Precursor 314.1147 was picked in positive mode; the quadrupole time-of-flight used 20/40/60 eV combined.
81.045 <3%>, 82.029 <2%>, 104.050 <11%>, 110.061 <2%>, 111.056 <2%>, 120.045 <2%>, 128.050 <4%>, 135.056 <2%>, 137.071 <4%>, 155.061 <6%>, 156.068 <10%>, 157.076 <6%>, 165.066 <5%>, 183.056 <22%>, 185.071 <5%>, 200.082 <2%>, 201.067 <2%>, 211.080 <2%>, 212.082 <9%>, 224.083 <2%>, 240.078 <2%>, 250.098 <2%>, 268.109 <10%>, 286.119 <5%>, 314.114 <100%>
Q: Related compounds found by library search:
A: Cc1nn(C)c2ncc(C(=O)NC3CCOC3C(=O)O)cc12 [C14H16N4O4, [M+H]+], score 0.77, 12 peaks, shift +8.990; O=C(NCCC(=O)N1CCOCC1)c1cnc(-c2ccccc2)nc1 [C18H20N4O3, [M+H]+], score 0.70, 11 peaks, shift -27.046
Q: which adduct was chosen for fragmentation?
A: [M+H]+
Q: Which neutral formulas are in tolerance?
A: C19H14F3N (-1.3 ppm), C16H21ClFNS (+2.2 ppm), C8H17ClFN7O3 (+2.8 ppm), C16H15N3O4 (+3.7 ppm), C14H17F2N3OS (+4.4 ppm); 45 CHNOPSFCl formulas within 10 ppm
Q: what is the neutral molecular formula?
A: C16H15N3O4
Q: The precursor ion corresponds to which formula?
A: C16H16N3O4+
Q: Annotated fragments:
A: 268.109 C15H14N3O2+; 212.082 C12H10N3O+; 183.056 C11H7N2O+; 156.068 C10H8N2+; 155.061 C10H7N2+
Q: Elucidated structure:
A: O=C(NC1CCOC1C(=O)O)c1cnc(-c2ccccc2)nc1
